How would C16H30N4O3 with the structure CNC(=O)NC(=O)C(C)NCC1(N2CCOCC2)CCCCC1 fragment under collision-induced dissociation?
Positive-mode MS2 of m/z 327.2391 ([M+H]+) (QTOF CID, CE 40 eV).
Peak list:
67.0545 (59), 86.0602 (20), 88.0760 (210), 93.0700 (48), 95.0859 (999), 99.0559 (39), 100.0760 (133), 111.1041 (31), 115.0507 (99), 127.0504 (21), 129.0666 (28), 138.0918 (100), 138.1281 (588), 181.1336 (131), 182.1542 (524), 209.1290 (265)
Collision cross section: 179.1
